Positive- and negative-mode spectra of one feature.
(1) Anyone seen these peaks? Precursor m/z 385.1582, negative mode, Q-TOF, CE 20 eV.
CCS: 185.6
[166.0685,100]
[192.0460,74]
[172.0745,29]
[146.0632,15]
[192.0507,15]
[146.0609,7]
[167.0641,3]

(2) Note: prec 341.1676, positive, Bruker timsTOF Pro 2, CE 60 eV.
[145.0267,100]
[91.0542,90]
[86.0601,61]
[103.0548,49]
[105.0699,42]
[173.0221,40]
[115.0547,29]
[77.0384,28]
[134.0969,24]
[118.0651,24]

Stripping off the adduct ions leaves 340.1600 from 385.1582 as [M+HCOO]-; 340.1603 from 341.1676 as [M+H]+.
- What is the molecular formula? C17H22F2N2O3
- Assign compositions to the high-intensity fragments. from the [M+H]+ precursor, 145.0267 C9H5O2+; 105.0699 C8H9+; 103.0548 C8H7+; 91.0542 C7H7+; 86.0601 C4H8NO+
- Identified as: (2S,3R)-N-(3,3-difluorobutyl)-4-ethyl-5-oxo-3-phenylmorpholine-2-carboxamide
- Identify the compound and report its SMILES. c1ccccc1C1C(C(=O)NCCC(C)(F)F)OCC(=O)N1CC
